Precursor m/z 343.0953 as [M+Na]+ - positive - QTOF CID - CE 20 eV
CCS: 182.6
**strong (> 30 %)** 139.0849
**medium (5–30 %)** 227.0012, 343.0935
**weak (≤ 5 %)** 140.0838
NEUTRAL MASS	320.1055
FORMULA	C13H16N6O2S
FRAGMENTS	227.0012 C10H3N4OS+, 139.0849 C5H12N2NaO+
NAME	N-methyl-3-[methyl({[5-(pyridin-2-yl)-1,3,4-thiadiazol-2-yl]carbamoyl})amino]propanamide
SMILES	CNC(=O)CCN(C)C(=O)Nc1nnc(-c2ccccn2)s1
